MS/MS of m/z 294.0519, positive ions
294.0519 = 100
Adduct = [M+H]+
Candidate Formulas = C10H10F3N3O2S (+0.1 ppm), C7H11F4N3O3S (-3.8 ppm), C7H8F5N3O4 (+3.8 ppm), C9H9F2N3O6 (-4.5 ppm); 25 CHNOPSFCl formulas within 5 ppm
Formula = C10H10F3N3O2S
Instrument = Orbitrap ID-X
Collision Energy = NCE 20%
